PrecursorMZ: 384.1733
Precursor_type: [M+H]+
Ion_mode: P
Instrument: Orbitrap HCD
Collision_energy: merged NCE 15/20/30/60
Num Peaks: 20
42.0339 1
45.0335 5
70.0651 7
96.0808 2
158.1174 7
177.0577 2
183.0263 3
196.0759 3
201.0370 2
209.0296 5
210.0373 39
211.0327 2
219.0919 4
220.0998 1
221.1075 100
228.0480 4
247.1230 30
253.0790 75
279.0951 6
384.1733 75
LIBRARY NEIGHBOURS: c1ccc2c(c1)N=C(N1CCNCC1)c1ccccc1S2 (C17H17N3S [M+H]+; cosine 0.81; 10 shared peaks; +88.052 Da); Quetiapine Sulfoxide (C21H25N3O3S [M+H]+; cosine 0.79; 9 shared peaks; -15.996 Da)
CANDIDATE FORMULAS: C15H28Cl2FN5O (+1.4 ppm), C21H25N3O2S (-1.9 ppm), C19H19F2N7 (-2.5 ppm); 42 CHNOPSFCl formulas within 5 ppm
FORMULA: C21H25N3O2S
FRAGMENTS: 279.0951 C17H15N2S+; 253.0790 C15H13N2S+; 247.1230 C17H15N2+; 221.1075 C15H13N2+; 210.0373 C13H8NS+; 158.1174 C8H16NO2+; 70.0651 C4H8N+; 45.0335 C2H5O+
CLASS: Benzothiazepines / Dibenzothiazepines
SMILES: OCCOCCN1CCN(C2=Nc3ccccc3Sc3ccccc32)CC1
NAME: quetiapine
